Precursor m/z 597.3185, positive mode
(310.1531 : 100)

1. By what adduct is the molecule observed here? [2M+Na]+
2. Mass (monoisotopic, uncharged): 287.1634
3. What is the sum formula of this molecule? C16H21N3O2
4. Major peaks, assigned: 310.1531 C16H21N3NaO2+
5. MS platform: Bruker timsTOF Pro 2
6. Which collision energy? stepped 20/40/60 eV
7. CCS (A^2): 232.2
